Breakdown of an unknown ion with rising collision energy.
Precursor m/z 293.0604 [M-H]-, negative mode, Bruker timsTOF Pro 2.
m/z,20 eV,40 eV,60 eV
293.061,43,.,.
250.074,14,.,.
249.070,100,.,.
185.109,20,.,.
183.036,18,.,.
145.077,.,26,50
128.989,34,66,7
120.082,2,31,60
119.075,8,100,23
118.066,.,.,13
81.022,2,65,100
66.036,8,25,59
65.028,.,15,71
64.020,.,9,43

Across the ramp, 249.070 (C12H13N2O2S-) is the base peak at the low end and 81.022 (C4H3NO-) at the high end.
Formula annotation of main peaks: 249.070 C12H13N2O2S-, 183.036 C8H9NO2S-, 128.989 C4H3NO2S-, 120.082 C8H10N-, 119.075 C8H9N-, 118.066 C8H8N-, 81.022 C4H3NO-, 66.036 C4H4N-
Which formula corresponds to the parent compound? C13H14N2O4S
Report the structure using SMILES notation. c1c(S(=O)(=O)Nc2ccc(C)c(C)c2)c[nH]c1C(=O)O
